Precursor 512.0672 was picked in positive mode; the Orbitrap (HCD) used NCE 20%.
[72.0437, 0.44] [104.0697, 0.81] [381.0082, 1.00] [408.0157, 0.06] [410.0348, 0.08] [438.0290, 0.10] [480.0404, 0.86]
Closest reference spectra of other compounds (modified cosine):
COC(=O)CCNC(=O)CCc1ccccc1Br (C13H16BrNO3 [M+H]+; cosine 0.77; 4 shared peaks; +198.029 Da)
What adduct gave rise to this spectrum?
[M+H]+
Neutral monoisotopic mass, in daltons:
511.0592
Molecular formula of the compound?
C19H18ClF4N3O5S
How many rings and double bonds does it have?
10
Functional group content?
ester; amide; methoxy; thioether; benzene ring; pyrimidine; trifluoromethyl
Structure, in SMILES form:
COC(=O)CCNC(=O)C(C)Sc1cc(-n2c(=O)cc(C(F)(F)F)n(C)c2=O)c(F)cc1Cl
Assigned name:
Tiafenacil
